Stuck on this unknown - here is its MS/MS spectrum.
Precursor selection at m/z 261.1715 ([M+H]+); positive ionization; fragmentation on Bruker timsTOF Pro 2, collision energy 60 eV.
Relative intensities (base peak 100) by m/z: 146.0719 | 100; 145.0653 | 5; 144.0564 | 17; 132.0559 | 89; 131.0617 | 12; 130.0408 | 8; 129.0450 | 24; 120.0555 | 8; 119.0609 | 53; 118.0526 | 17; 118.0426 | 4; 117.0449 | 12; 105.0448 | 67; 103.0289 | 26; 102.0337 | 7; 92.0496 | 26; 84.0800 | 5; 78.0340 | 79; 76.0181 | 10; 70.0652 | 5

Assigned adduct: [M+H]+. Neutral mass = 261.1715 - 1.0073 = 260.1642 Da.
Within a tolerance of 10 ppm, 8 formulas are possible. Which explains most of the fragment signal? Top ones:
C14H20N4O +2.0 ppm, 100%
C12H25N2O2P -4.4 ppm, 42%
C7H17FN10 +7.9 ppm, 50%
Best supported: C14H20N4O, mass error +2.0 ppm, RDBE 7.
Key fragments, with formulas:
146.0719 C8H8N3+, loss of C6H13NO
144.0564 C8H6N3+, loss of C6H15NO
132.0559 C7H6N3+, loss of C7H15NO
129.0450 C8H5N2+, loss of C6H16N2O
119.0609 C7H7N2+, loss of C7H14N2O
118.0526 C7H6N2+, loss of C7H15N2O
105.0448 C6H5N2+, loss of C8H16N2O
103.0289 C6H3N2+, loss of C8H18N2O
78.0340 C5H4N+, loss of C9H17N3O
Product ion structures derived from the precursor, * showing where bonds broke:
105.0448 *c1cnccc1C#N
103.0289 *c1cnccc1C#N
78.0340 *c1ccncc1*
This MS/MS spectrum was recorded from CC(CO)N1CCCN(c2cnccc2C#N)CC1, which has the formula C14H20N4O.
